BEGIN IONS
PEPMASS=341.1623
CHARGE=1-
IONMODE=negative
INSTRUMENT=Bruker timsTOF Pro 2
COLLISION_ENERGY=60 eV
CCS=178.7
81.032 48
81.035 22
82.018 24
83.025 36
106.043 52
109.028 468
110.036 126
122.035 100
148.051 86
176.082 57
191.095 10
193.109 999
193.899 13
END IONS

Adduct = [M-H]-
Precursor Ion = C18H21N4O3-
Formula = C18H22N4O3
Rdbe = 10
Groups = amide, methoxy, aniline nitrogen, benzene ring, piperidine
Smiles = COc1ccc(CC(=O)NC2CCCN(c3ncc[nH]c3=O)C2)cc1
